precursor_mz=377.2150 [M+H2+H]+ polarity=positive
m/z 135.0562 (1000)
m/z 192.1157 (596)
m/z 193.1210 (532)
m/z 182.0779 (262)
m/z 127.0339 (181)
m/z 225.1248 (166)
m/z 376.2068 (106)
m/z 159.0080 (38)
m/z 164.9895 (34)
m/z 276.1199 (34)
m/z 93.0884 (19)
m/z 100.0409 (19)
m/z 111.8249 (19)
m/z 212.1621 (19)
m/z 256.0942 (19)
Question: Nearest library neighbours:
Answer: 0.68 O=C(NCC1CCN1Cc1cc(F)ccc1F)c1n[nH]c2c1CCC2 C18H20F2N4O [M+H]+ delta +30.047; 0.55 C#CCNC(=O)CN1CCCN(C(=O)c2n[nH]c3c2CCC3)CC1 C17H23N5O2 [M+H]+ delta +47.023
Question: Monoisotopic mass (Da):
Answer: 374.1918
Question: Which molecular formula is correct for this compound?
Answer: C20H24F2N4O
Question: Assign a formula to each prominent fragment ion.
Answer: 193.1210 C10H15N3O+, 182.0779 C10H10F2N+, 135.0562 C7H7N2O+, 127.0339 C7H5F2+
Question: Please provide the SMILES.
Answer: Cc1ncc(C(=O)NC2CCN(C(C)C)C2c2ccc(F)c(F)c2)c(C)n1
Question: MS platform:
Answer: Bruker timsTOF Pro 2
Question: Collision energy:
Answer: 40 eV
Question: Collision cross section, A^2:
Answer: 186.1
